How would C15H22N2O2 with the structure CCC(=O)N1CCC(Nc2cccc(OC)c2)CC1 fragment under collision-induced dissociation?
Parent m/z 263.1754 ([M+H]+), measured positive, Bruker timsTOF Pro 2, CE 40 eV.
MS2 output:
low abundance (<5%):
82.065 86.060 92.050 93.058
less abundant (5-30%):
124.076 136.076 140.108
abundant (>30%):
84.081
